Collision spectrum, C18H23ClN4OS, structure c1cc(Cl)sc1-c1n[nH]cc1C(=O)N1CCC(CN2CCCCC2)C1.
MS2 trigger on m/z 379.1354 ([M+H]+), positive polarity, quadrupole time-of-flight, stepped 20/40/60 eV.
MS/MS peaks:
  84.081  5 (C5H10N+)
  98.097  16 (C6H12N+)
  154.972  2
  155.968  7
  169.171  20 (C10H21N2+)
  174.997  3 (C8H3N2OS+)
  183.963  12
  210.973  66 (C8H4ClN2OS+)
  379.136  100 (C18H24ClN4OS+)
Ion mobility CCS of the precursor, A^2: 181.4
